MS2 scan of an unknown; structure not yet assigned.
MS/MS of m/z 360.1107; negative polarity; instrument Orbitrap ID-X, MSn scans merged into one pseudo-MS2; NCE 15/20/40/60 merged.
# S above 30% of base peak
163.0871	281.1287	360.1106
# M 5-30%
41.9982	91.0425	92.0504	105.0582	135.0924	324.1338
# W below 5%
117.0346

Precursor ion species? [M+Cl]-
Neutral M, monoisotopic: 325.1426
Which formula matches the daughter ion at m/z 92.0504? C6H6N-
Give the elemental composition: C18H19N3O3
Groups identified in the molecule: amide, urea, benzene ring
Give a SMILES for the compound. c1cccc2c1OCC2NC(=O)Nc1cccc(C(=O)N(C)C)c1
